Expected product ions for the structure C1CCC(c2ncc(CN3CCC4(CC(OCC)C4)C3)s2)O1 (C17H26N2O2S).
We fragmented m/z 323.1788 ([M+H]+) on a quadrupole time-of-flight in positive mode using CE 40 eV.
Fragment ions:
+++, 30-100%: [168.0482	135.0683	98.0066	140.0170	126.0013]
++, 5-30%: [94.0294	112.0223	123.0268	134.0605	125.0424	140.0533	124.0238]
Ion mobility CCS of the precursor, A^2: 184.5
